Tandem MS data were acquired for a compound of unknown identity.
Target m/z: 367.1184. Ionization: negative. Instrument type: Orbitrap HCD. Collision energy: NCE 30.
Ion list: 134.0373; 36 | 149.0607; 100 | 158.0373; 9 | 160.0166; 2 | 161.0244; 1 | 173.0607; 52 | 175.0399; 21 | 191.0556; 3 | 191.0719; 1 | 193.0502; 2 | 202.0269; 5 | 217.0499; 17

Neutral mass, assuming [M-H]-: 367.1184 + 1.0073 = 368.1257 Da.
Against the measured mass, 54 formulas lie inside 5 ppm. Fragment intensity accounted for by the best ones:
C19H22F2O3S -0.3 ppm, 100%
C21H20O6 -0.8 ppm, 100%
C15H21N4O5P +2.0 ppm, 100%
C12H22F2N6OS2 -2.1 ppm, 100%
Equal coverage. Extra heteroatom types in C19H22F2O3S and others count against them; C21H20O6 stands (-0.8 ppm, RDBE 12).
Subformula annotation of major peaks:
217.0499 C12H9O4-, loss of C9H10O2
175.0399 C10H7O3-, loss of C11H12O3
173.0607 C11H9O2-, loss of C10H10O4
149.0607 C9H9O2-, loss of C12H10O4
134.0373 C8H6O2-, loss of C13H13O4
Fragment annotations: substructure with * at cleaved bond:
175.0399 *C(=O)C=Cc1ccc(O)c(OC)c1
Which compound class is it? Linear diarylheptanoids
Pretty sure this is (1E,4Z,6E)-5-hydroxy-1,7-bis(4-hydroxy-3-methoxyphenyl)hepta-1,4,6-trien-3-one, C21H20O6, SMILES COc1cc(C=CC(=O)C=C(O)C=Cc2ccc(O)c(OC)c2)ccc1O.
